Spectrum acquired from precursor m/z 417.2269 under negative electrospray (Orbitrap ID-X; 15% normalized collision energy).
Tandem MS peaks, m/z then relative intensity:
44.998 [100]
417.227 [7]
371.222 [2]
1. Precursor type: [M+HCOO]-
2. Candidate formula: C23H32O4
3. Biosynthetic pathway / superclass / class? Terpenoids > Steroids > Cardenolides
4. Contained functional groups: lactone, alcohol, steroid-type tetracycle
5. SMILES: C1CC2(O)C3CC=C4CC(O)CCC4(C)C3CCC2(C)C1C1=CC(=O)OC1
6. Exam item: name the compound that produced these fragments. Xysmalogenin
7. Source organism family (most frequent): Apocynaceae
